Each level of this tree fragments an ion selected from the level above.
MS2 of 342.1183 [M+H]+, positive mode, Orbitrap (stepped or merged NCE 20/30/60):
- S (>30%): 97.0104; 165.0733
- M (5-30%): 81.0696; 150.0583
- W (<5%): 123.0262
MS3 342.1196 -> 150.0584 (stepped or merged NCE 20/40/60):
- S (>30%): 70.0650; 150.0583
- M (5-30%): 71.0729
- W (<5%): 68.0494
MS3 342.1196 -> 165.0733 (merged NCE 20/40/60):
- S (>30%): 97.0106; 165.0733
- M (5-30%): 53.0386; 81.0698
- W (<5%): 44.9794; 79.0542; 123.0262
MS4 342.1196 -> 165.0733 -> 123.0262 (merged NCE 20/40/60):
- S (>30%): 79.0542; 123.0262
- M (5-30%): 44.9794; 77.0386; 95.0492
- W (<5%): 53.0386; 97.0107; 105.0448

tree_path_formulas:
C16H24NO3S2+ -(C11H12OS)-> C5H12NO2S+
C16H24NO3S2+ -(C6H11NO3S)-> C10H13S+ -(C3H6)-> C7H7S+
{"formula": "C16H23NO3S2", "smiles": "C1CCCC(C(=O)N2CCC(S(C)(=O)=O)C2)(c2cccs2)C1"}
